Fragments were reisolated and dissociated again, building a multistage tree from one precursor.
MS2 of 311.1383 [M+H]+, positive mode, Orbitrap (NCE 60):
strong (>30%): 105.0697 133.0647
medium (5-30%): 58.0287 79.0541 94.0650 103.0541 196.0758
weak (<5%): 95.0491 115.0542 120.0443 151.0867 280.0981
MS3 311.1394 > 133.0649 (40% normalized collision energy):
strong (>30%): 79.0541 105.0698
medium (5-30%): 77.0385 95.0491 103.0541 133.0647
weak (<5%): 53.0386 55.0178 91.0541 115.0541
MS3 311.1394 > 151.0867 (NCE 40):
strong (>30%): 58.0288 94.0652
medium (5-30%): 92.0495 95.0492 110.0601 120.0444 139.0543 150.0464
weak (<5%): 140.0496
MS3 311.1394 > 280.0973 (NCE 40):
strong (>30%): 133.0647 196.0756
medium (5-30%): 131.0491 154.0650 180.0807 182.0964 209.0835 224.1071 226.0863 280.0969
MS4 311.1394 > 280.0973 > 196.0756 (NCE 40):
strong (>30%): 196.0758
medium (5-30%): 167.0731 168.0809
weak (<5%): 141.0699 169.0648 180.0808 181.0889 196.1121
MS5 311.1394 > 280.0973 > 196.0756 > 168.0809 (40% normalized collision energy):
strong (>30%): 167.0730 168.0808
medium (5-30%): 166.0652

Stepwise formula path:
C18H19N2O3+ -(C9H10N2O2)-> C9H9O+
C18H19N2O3+ -(C10H8O2)-> C8H11N2O+
C18H19N2O3+ -(CH5N)-> C17H14NO3+ -(C4H4O2)-> C13H10NO+ -(CO)-> C12H10N+
formula	C18H18N2O3
smiles	CNC(=O)c1cccc(NC(=O)C2CCOc3ccccc32)c1
